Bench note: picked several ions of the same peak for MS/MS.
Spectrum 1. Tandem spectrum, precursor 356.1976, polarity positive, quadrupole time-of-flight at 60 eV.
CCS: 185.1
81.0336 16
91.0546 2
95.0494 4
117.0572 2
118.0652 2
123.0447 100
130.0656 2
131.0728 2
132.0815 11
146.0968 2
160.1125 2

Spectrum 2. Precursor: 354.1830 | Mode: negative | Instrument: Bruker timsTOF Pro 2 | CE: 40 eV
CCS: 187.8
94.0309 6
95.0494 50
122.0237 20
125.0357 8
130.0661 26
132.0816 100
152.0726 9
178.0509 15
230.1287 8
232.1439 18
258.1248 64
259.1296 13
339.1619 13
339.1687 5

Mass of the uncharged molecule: 355.1903 from 356.1976 as [M+H]+, 355.1903 from 354.1830 as [M-H]-.
Q: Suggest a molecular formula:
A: C20H25N3O3
Q: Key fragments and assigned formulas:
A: from the [M+H]+ precursor, 132.0815 C9H10N+; 123.0447 C7H7O2+; 95.0494 C6H7O+; 81.0336 C5H5O+
Q: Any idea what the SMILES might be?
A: O=C(NCC(=O)NCCN1CCCc2ccccc21)c1cc(C)oc1C
